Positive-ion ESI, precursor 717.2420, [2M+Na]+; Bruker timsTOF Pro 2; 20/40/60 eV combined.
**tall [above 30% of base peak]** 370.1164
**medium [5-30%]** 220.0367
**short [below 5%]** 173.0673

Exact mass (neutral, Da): 347.1270
Give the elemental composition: C20H17N3O3
Fragment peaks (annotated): 370.1164 C20H17N3NaO3+, 220.0367 C12H7NNaO2+
Can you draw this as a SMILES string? NC(=O)C(NC(=O)c1ccc(-c2ccccc2)[nH]c1=O)c1ccccc1
